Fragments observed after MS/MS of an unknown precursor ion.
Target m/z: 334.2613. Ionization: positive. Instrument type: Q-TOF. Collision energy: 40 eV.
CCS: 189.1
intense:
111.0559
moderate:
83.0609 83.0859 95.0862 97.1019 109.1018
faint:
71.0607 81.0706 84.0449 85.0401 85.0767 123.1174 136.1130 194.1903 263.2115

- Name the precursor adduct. [M+H]+
- Neutral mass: 333.2529
- Proposed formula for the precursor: C18H32N5O+
- Fragment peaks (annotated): 97.1019 C7H13+; 95.0862 C7H11+; 83.0859 C6H11+
- m/z 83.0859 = C6H11+
- Fragment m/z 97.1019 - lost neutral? C11H19N5O
- Based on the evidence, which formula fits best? C18H31N5O
- rdbe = 6
- Structural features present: amide; primary amine
- 2D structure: NCCn1cc(C(=O)NCC2(C3CCCCC3)CCCCC2)nn1
